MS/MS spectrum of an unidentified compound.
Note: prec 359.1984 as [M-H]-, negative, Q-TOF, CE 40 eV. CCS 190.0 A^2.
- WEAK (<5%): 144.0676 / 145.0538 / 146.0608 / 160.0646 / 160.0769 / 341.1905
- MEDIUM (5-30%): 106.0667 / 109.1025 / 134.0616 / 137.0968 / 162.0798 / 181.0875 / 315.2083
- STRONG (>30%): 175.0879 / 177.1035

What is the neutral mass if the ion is [M-H]-? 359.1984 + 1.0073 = 360.2057 Da.
At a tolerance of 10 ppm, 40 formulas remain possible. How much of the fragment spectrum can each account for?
C13H28N8O2S +0.2 ppm, 99%
C20H28N2O4 +2.1 ppm, 99%
C14H29N6O3P +5.0 ppm, 99%
Coverage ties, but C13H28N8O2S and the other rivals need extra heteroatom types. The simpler C20H28N2O4 is right (+2.1 ppm; RDBE 8).
With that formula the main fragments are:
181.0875 C10H13O3-, loss of C10H14N2O
177.1035 C10H13N2O-, loss of C10H14O3
175.0879 C10H11N2O-, loss of C10H16O3
162.0798 C9H10N2O-, loss of C11H17O3
106.0667 C7H8N-, loss of C13H19NO4
Structural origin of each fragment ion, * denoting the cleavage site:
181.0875 *C(=O)CC1(C(=O)O)CCCCCC1
177.1035 *Nc1ccc(C)cc1C(=O)N(C)C
175.0879 *Nc1ccc(C)cc1C(=O)N(C)C
106.0667 *Nc1ccc(C)cc1*
Formula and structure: C20H28N2O4; O=C(CC1(C(=O)O)CCCCCC1)Nc1ccc(C)cc1C(=O)N(C)C
